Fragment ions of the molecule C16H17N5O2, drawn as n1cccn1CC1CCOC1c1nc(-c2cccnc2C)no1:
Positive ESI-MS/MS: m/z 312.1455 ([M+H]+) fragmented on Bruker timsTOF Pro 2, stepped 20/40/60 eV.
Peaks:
ProductMz:
312.146; 119.061; 83.049; 151.087; 134.072; 146.072; 92.050; 117.045; 144.056; 160.051; 118.053; 107.061; 133.064; 103.030; 162.067; 78.034
relative abundance:
999; 631; 497; 91; 85; 80; 55; 53; 49; 48; 36; 33; 32; 29; 22; 22
CCS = 172.8
